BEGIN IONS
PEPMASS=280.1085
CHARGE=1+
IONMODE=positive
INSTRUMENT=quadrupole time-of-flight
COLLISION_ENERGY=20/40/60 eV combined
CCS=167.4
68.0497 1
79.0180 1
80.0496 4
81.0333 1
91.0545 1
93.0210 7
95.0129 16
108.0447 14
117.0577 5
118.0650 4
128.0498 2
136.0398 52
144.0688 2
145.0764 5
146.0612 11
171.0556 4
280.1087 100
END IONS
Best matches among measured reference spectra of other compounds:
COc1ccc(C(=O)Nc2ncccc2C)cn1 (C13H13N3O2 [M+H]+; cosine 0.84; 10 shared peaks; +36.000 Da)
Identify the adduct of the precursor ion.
[M+H]+
Formula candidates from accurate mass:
C16H13N3O2 (+1.6 ppm), C13H14FN3O3 (-2.5 ppm), C11H14ClN7 (+4.7 ppm), C12H19ClFNO3 (-9.0 ppm); 24 CHNOPSFCl formulas within 10 ppm
From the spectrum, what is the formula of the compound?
C16H13N3O2
Fragment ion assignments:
136.0398 C7H6NO2+; 108.0447 C6H6NO+; 93.0210 C5H3NO+
Write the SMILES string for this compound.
COc1ccc(C(=O)Nc2cncc3ccccc23)cn1
